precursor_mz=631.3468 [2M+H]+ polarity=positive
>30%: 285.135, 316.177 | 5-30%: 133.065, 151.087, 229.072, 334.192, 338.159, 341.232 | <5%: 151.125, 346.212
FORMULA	C16H21N5O2
FRAGMENTS	316.177 C16H22N5O2+; 285.135 C15H17N4O2+; 151.087 C8H11N2O+
SMILES	CNC(=O)Nc1ccc(NC(=O)c2cnn(CC(C)C)c2)cc1
INSTRUMENT	Bruker timsTOF Pro 2
COLLISION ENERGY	stepped 20/40/60 eV
CCS	259.9
